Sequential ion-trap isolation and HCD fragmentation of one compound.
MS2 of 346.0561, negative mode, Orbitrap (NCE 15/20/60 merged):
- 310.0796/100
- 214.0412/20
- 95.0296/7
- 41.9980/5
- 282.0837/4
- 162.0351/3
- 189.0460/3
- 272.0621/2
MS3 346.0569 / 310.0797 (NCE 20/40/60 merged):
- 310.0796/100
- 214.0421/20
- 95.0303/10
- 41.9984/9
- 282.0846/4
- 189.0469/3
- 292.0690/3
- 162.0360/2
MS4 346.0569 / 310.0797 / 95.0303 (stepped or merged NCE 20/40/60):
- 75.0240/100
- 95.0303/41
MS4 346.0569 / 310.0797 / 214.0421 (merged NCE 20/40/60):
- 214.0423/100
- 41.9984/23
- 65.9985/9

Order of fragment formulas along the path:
C17H11ClF2N3O-, minus ClH gives C17H10F2N3O-, minus C11H6FN3O gives C6H4F-
C17H11ClF2N3O-, minus ClH gives C17H10F2N3O-, minus C6H5F gives C11H5FN3O-
What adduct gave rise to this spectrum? [M+Cl]-. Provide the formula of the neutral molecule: C17H11F2N3O. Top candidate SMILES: O=C(Nc1cnc(-c2ccc(F)cc2)nc1)c1ccc(F)cc1.
